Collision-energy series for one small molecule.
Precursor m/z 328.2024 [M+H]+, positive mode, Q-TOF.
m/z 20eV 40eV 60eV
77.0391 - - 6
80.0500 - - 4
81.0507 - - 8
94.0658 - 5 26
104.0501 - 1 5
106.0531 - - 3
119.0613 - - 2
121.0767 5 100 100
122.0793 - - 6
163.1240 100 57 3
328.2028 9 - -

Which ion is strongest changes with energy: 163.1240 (C10H15N2+) at the low end, 121.0767 (C7H9N2+) at the high end.
Q: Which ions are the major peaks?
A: 163.1240 C10H15N2+; 121.0767 C7H9N2+; 94.0658 C6H8N+
Q: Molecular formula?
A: C19H25N3O2
Q: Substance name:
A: 2-(4-methoxyphenyl)-N-[2-(propan-2-yl)-4,5,6,7-tetrahydro-2H-indazol-7-yl]acetamide
Q: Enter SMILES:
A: O=C(Cc1ccc(OC)cc1)NC1CCCc2cn(C(C)C)nc21
